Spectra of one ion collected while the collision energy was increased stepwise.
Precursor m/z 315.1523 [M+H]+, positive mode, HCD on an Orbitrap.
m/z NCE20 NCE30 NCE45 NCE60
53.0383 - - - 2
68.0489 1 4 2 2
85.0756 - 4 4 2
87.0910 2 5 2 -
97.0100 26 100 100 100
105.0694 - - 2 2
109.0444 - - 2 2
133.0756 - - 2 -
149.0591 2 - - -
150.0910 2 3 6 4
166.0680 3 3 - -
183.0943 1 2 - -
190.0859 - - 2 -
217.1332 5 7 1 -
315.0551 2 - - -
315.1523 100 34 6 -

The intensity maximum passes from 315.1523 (C18H23N2OS+) at low energy to 97.0100 (C5H5S+) at high energy.
Assign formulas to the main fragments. 97.0100 C5H5S+. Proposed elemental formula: C18H22N2OS. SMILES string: C(=O)(Cc1cccc(C)c1)NC1CCN(Cc2ccsc2)C1.
